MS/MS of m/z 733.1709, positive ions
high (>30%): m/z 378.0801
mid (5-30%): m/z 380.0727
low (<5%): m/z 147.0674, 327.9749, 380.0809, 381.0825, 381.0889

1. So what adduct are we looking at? [2M+Na]+
2. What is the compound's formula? C16H16ClF2N3O2
3. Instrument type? Bruker timsTOF Pro 2
4. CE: 60 eV
5. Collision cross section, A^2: 248.9
